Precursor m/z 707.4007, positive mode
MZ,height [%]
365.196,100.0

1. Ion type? [2M+Na]+
2. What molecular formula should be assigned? C19H26N4O2
3. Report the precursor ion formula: C38H52N8NaO4+
4. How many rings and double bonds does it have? 9
5. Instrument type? Bruker timsTOF Pro 2
6. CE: 40 eV
7. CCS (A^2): 270.6
